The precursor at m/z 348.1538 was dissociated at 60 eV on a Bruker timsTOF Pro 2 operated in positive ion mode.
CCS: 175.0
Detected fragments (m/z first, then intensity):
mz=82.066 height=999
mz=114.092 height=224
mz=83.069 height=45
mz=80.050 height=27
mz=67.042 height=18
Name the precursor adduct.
[M+H]+
The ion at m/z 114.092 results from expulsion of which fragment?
C9H9F3N2O2
Suggest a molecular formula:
C15H20F3N3O3
Structure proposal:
COC1CC(C(=O)NCCOc2ncccc2C(F)(F)F)N(C)C1
